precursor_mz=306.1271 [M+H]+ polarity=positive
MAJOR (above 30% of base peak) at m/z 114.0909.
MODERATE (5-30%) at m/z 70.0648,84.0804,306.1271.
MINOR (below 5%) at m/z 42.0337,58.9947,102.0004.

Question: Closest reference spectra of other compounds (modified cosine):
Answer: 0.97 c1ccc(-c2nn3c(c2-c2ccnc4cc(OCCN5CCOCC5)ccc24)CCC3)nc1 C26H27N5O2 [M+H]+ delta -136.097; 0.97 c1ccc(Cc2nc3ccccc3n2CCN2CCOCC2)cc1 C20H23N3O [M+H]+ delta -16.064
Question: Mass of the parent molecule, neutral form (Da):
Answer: 305.1198
Question: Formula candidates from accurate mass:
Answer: C15H19N3O2S (+0.1 ppm), C10H22F2NO5P (-1.8 ppm), C13H21FNO4P (+2.0 ppm); 20 CHNOPSFCl formulas within 5 ppm
Question: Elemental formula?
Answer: C15H19N3O2S
Question: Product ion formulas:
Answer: 114.0909 C6H12NO+, 84.0804 C5H10N+, 70.0648 C4H8N+, 42.0337 C2H4N+
Question: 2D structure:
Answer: Cc1ccc(-c2nnc(SCCN3CCOCC3)o2)cc1
Question: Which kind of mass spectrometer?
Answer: Orbitrap ID-X
Question: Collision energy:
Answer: NCE 20/30/60 merged
